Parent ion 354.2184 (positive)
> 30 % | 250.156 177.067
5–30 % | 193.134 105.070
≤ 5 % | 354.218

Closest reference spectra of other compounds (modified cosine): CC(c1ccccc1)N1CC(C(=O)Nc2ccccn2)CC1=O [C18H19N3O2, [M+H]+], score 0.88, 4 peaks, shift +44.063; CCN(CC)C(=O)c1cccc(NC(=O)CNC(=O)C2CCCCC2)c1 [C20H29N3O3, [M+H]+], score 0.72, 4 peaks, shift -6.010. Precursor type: [M+H]+. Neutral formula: C21H27N3O2. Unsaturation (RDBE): 10. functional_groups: amide; secondary amine; benzene ring. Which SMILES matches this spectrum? CCN(CC)C(=O)c1cccc(NC(=O)CNC(C)c2ccccc2)c1. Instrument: Bruker timsTOF Pro 2. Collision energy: 20 eV. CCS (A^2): 188.5.
